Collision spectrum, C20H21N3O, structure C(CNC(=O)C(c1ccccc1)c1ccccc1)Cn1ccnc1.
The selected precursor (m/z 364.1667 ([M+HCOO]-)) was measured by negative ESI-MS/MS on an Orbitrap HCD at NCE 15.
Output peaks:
44.9976 100
167.0857 74
318.1602 40 C20H20N3O-
